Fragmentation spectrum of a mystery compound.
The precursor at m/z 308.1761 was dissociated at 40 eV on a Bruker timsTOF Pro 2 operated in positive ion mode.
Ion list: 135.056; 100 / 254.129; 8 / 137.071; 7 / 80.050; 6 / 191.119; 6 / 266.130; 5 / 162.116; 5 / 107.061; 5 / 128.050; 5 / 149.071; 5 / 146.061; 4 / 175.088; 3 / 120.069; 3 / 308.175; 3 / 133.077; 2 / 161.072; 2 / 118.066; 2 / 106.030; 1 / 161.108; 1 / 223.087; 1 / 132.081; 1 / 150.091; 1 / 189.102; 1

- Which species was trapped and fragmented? [M+H]+
- Predicted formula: C19H21N3O
- Functional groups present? amide, aniline nitrogen, benzene ring, pyridine
- 2D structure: CN(CC1CC1)c1ccc(C(=O)N2CCc3ccccc32)cn1
- Name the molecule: N-(cyclopropylmethyl)-5-(2,3-dihydro-1H-indole-1-carbonyl)-N-methylpyridin-2-amine
